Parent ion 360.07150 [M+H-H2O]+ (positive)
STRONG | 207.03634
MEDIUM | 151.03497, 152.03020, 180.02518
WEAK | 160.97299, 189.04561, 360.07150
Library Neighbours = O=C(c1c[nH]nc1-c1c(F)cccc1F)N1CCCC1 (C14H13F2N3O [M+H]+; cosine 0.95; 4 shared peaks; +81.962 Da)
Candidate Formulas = C12H19Cl2F6NO (0.0 ppm), C18H14ClF2N3O2 (+1.4 ppm), C12H24ClNO6S2 (+3.8 ppm); 75 CHNOPSFCl formulas within 5 ppm
Formula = C18H14ClF2N3O2
Fragments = 207.03634 C10H5F2N2O+, 189.04561 C10H6FN2O+
Smiles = O=C(NCC(O)c1cccc(Cl)c1)c1cn[nH]c1-c1c(F)cccc1F
Instrument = Orbitrap ID-X
Collision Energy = NCE 20/30/60 merged
